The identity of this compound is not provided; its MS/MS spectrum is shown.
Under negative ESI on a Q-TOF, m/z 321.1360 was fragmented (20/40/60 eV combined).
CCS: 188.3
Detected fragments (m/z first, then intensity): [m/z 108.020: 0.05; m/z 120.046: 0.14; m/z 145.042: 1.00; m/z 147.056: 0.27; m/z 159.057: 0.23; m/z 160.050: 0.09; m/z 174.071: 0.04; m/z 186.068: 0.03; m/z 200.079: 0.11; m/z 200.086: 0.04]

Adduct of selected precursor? [M-H]-
Formula: C18H18N4O2
Inferred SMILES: c1(NCCNC(=O)c2cccc(C)c2)noc(-c2ccccc2)n1
